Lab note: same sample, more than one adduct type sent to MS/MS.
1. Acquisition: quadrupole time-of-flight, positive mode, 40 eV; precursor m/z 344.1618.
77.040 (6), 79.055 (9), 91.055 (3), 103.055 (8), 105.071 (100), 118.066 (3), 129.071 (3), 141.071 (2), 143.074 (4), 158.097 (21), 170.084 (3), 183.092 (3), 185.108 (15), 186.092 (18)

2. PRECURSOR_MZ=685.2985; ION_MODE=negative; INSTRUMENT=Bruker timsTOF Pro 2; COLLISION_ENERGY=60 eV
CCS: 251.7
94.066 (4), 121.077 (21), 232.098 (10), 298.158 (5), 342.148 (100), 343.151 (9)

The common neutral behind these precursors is 343.1545 from 344.1618 as [M+H]+; 343.1529 from 685.2985 as [2M-H]-.
formula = C18H21N3O4
fragments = from the [M+H]+ precursor, 186.092 C12H12NO+; 158.097 C11H12N+; 105.071 C8H9+; 103.055 C8H7+; 79.055 C6H7+
smiles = COCc1cccc(CN2C(=O)CC(C(=O)O)C2c2cnn(C)c2)c1
